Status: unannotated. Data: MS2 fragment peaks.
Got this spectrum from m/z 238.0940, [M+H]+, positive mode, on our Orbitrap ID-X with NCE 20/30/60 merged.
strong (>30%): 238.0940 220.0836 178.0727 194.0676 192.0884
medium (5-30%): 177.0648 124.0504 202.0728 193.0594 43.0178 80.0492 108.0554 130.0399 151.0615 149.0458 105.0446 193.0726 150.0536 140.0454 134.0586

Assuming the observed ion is [M+H]+, M is 238.0940 - 1.0073 = 237.0867 Da.
5 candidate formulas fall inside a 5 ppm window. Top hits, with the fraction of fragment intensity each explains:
C9H11N5O3 +2.3 ppm, 97%
C6H12FN5O4 -2.6 ppm, 72%
C9H19NO2S2 +4.2 ppm, 44%
C7H16N3O4P -4.7 ppm, 27%
Given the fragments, C9H11N5O3 is the most plausible formula (+2.3 ppm; RDBE 7).
My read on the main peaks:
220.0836 C9H10N5O2+, loss of water (H2O)
202.0728 C9H8N5O+, loss of two waters (H4O2)
194.0676 C7H8N5O2+, loss of C2H4O
193.0594 C7H7N5O2+, loss of C2H5O
192.0884 C8H10N5O+, loss of CH2O2
178.0727 C7H8N5O+, loss of C2H4O2
151.0615 C6H7N4O+, loss of C3H5NO2
149.0458 C6H5N4O+, loss of C3H7NO2
43.0178 C2H3O+, loss of C7H9N5O2
Fragment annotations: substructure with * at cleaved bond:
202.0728 *C(C)C(*)c1cnc2[nH]c(N)nc(=O)c2n1
194.0676 *C(O)c1cnc2[nH]c(N)nc(=O)c2n1
193.0594 *C(O)c1cnc2[nH]c(N)nc(=O)c2n1
178.0727 *C(*)c1cnc2[nH]c(N)nc(=O)c2n1
Answer: C9H11N5O3, CC(O)C(O)c1cnc2[nH]c(N)nc(=O)c2n1
Name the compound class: Pterins and derivatives
